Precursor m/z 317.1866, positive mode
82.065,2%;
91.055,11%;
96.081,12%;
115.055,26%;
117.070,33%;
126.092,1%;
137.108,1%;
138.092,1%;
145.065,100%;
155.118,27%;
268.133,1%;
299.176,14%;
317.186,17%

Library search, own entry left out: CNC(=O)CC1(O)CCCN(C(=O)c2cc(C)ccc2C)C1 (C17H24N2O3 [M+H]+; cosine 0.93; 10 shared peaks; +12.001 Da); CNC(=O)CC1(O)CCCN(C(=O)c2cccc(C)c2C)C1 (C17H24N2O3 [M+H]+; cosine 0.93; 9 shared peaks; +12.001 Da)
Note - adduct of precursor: [M+H]+
Possible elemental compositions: C18H24N2O3 (+2.0 ppm), C12H25N6O2P (+5.3 ppm), C18H27ClF2 (+7.6 ppm); 24 CHNOPSFCl formulas within 10 ppm
What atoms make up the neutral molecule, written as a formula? C18H24N2O3
Losses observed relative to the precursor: H2O (water) to 299.176
Annotation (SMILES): C1Cc2ccc(C(=O)N3CCCC(O)(CC(=O)NC)C3)cc2C1
Which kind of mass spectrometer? Bruker timsTOF Pro 2
CE: 20/40/60 eV combined
Collision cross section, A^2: 177.5
